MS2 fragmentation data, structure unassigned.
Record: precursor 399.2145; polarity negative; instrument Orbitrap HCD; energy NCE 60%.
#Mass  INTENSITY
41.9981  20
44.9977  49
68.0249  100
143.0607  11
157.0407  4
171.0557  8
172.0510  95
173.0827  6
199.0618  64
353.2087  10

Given [M+HCOO]-, one obtains M = 399.2145 - 44.9982 = 354.2163 Da.
Mass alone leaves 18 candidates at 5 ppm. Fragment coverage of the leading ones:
C11H30N8O3S +0.4 ppm, 49%
C19H26N6O -1.4 ppm, 100%
C11H28ClFN10 -2.3 ppm, 50%
C16H27FN6O2 -4.7 ppm, 54%
Top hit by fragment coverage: C19H26N6O [-1.4 ppm, RDBE 10]
Main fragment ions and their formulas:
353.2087 C19H25N6O-, loss of formic acid from the adduct (CH2O2)
199.0618 C10H7N4O-, loss of C10H20N2O2
143.0607 C9H7N2-, loss of C11H20N4O3
68.0249 C2H2N3-, loss of C18H25N3O3
41.9981 CNO-, loss of C19H27N5O2; cyanate
Which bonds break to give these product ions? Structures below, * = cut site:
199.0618 *C(=O)Nc1cccc(Cn2cncn2)c1
68.0249 *n1cncn1
In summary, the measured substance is O=C(Nc1cccc(Cn2cncn2)c1)N1CCCC(N2CCCC2)C1, of composition C19H26N6O.
Stereo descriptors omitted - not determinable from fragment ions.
